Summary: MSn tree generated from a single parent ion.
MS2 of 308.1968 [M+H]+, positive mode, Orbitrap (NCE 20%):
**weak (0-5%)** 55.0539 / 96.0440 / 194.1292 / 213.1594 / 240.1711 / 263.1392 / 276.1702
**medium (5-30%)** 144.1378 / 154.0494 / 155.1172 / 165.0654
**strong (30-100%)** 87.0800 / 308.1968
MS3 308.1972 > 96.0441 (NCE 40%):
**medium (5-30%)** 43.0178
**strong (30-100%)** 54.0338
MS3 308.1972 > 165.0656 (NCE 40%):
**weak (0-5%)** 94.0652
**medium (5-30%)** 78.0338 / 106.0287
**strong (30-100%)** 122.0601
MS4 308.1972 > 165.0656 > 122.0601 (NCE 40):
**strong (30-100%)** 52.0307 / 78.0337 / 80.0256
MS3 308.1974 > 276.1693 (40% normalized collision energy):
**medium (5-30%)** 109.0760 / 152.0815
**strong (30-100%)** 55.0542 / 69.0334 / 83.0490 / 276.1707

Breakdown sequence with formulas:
C16H26N3O3+ -(C11H20N2O2)-> C5H6NO+
C16H26N3O3+ -(C8H17NO)-> C8H9N2O2+ -(CHNO)-> C7H8NO+
C16H26N3O3+ -(CH4O)-> C15H22N3O2+
Q: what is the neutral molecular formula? C16H25N3O3. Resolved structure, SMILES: COCC(C)(C)C(=O)N1CCCC(c2noc(C3CC3)n2)C1.
